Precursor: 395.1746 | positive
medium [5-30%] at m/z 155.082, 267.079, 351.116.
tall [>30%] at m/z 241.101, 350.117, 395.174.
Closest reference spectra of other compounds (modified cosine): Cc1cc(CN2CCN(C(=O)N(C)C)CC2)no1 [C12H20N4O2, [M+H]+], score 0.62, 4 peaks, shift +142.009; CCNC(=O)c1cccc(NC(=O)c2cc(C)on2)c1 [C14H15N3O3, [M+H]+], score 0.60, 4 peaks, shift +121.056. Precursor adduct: [M+H]+. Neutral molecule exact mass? 394.1675. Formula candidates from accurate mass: C18H26N4O4S (-0.4 ppm), C10H28ClFN8O3S (-1.1 ppm), C18H32ClFN2S2 (-1.6 ppm), C12H27N8O3PS (+2.2 ppm), C12H28F2N4O6S (-6.2 ppm); 110 CHNOPSFCl formulas within 10 ppm. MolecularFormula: C18H26N4O4S. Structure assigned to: 5-(dimethylsulfamoyl)-N-[(2-methyl-5-oxopyrrolidin-2-yl)methyl]-1,2,3,4-tetrahydroisoquinoline-2-carboxamide. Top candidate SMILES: CN(C)S(=O)(=O)c1cccc2c1CCN(C(=O)NCC1(C)CCC(=O)N1)C2. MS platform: Bruker timsTOF Pro 2. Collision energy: 20 eV. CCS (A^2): 181.4.
